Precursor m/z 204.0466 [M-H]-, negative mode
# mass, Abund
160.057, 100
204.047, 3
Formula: C11H8FNO2
Precursor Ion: C11H7FNO2-
Fragments: 160.057 C10H7FN-
Neutral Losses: CO2 (carbon dioxide) to 160.057
Smiles: Cc1cc(C(=O)O)c2ccc(F)cc2n1
Instrument: Orbitrap ID-X
Collision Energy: NCE 20%
